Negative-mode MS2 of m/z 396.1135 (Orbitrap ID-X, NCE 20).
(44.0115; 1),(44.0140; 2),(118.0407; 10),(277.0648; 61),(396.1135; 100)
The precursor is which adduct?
[M-H]-
Molecular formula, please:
C19H19N5O3S
Formula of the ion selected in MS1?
C19H18N5O3S-
Functional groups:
lactam, sulfonamide, benzene ring, pyridine
Report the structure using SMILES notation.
CC(NS(=O)(=O)c1cc2c3c(c1)CC(=O)N3CCC2)c1nnc2ccccn12
